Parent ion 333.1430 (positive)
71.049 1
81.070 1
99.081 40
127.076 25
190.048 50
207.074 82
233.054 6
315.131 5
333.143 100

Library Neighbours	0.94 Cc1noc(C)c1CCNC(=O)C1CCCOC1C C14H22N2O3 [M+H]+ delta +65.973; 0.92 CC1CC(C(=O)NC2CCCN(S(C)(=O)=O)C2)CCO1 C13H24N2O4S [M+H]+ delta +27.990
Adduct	[M+H]+
Neutral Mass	332.1348
Candidate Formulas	C15H19F3N2O3 (+2.8 ppm), C15H22F2N2O2S (-3.9 ppm), C16H26FO2PS (-5.4 ppm), C10H26ClN4O4P (-6.9 ppm); 61 CHNOPSFCl formulas within 10 ppm
Formula	C15H19F3N2O3
Precursor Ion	C15H20F3N2O3+
Groups	amide, pyridine, trifluoromethyl
Smiles	CC1OCCCC1C(=O)NCc1cccnc1OCC(F)(F)F
Name	2-methyl-N-{[2-(2,2,2-trifluoroethoxy)pyridin-3-yl]methyl}oxane-3-carboxamide
Instrument	Bruker timsTOF Pro 2
Collision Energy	20 eV
Ccs	167.7
